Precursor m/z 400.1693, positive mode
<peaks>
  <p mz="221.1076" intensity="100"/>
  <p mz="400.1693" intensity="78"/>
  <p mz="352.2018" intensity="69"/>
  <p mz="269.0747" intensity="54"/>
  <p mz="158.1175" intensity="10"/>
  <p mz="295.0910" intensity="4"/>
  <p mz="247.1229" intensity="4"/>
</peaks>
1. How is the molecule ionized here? [M+H]+
2. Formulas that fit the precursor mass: C21H25N3O3S (+0.9 ppm), C13H29N5O5S2 (+2.5 ppm), C10H25ClF3N7O4 (+2.9 ppm), C12H26ClN7O6 (-3.2 ppm); 55 CHNOPSFCl formulas within 5 ppm
3. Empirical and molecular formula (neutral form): C21H25N3O3S
4. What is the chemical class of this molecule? Organoheterocyclic compounds / Benzothiazepines
5. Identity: Quetiapine Sulfoxide
6. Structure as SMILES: [O-][S+]1c2ccccc2N=C(N2CCN(CCOCCO)CC2)c2ccccc21
7. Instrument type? Orbitrap ID-X
8. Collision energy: 20% (normalized)
